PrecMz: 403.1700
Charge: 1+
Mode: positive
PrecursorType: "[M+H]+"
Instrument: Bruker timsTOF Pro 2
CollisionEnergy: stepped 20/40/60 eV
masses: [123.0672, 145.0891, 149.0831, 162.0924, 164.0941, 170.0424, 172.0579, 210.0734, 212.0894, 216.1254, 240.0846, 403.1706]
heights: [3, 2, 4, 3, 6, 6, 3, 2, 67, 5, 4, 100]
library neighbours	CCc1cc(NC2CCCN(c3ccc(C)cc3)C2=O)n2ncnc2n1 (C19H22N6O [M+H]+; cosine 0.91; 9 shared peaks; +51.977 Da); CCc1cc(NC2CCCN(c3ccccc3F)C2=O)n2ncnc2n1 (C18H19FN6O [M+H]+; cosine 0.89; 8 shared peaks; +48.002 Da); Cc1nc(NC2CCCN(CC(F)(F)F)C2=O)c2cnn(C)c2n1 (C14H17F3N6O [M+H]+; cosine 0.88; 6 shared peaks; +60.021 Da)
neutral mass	402.1616
formula	C19H20F2N6O2
fragments	240.0846 C12H12F2NO2+; 212.0894 C11H12F2NO+; 170.0424 C8H6F2NO+
smiles	CCc1cc(NC2CCCN(c3ccc(OC(F)F)cc3)C2=O)n2ncnc2n1
